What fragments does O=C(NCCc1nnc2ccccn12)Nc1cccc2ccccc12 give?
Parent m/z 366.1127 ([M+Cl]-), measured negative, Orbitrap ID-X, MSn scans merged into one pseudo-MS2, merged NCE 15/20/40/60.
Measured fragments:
41.998: 6 (CNO-),
142.066: 100 (C10H8N-),
187.062: 10 (C9H7N4O-),
330.136: 33 (C19H16N5O-),
366.114: 40
